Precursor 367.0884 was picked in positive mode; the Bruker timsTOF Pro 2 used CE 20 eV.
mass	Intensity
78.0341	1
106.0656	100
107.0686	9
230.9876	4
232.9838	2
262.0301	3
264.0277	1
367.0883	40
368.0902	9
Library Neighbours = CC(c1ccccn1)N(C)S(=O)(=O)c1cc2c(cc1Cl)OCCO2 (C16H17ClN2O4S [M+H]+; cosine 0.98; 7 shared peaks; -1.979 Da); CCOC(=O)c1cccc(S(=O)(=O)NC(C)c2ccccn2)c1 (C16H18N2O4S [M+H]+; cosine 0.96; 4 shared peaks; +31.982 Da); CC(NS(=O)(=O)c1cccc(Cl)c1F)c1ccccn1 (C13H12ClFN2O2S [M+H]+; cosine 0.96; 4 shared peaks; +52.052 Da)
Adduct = [M+H]+
Formula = C17H19ClN2O3S
Fragments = 262.0301 C10H13ClNO3S+; 230.9876 C9H8ClO3S+; 106.0656 C7H8N+
Groups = sulfonamide; benzene ring; pyridine; aryl chloride
Smiles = CC(c1ccccn1)N(C)S(=O)(=O)c1cc(Cl)c2c(c1)CC(C)O2
